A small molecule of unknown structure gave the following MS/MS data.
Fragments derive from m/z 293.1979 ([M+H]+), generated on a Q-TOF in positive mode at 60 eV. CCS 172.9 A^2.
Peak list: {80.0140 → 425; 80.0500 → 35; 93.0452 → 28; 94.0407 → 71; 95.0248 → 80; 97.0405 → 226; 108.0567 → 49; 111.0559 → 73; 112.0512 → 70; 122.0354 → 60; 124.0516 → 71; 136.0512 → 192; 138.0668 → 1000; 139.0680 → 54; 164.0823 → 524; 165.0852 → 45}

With [M+H]+ as the ion type, we get M = 293.1979 - 1.0073 = 292.1906.
10 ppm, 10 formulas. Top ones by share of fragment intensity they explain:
C8H24N10S 0.0 ppm, 13%
C15H24N4O2 +2.4 ppm, 97%
C13H29N2O3P -3.3 ppm, 50%
C10H25ClN8 +5.3 ppm, 61%
m/z 97.0405 -> C4H5N2O+ (from C15H24N4O2); no match within C10H25ClN8.
Fragments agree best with C15H24N4O2, which has 6 rings plus double bonds and a +2.4 ppm error.
Formulas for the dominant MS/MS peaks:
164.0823 C8H10N3O+, loss of C7H15NO
138.0668 C6H8N3O+, loss of C9H17NO
136.0512 C6H6N3O+, loss of C9H19NO
97.0405 C4H5N2O+, loss of C11H20N2O
80.0140 C4H2NO+, loss of C11H23N3O
Matched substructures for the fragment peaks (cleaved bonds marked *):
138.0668 *N(*)c1ccc(OCC)nn1
136.0512 *N(*)c1ccc(OCC)nn1
97.0405 *Oc1ccc(*)nn1
Best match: CCOc1ccc(N2CCN(CCOC3CC3)CC2)nn1 [C15H24N4O2]
